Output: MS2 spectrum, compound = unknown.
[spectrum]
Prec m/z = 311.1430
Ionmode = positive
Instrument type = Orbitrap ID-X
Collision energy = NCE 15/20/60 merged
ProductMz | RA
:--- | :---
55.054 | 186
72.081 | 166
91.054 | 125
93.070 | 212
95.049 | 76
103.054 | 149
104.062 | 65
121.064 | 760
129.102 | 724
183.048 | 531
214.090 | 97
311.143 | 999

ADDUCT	[M+H]+
NEUTRAL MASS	310.1351
PRECURSOR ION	C15H23N2O3S+
FRAGMENTS	183.048 C9H11O2S+; 129.102 C6H13N2O+; 103.054 C8H7+; 72.081 C4H10N+; 55.054 C4H7+
DIAGNOSTIC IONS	91.054 = benzyl/tropylium
FORMULA	C15H22N2O3S
RDBE	6
GROUPS	sulfone; urea; benzene ring
SMILES	CC(c1ccc(S(C)(=O)=O)cc1)N(C)C(=O)NC1CCC1
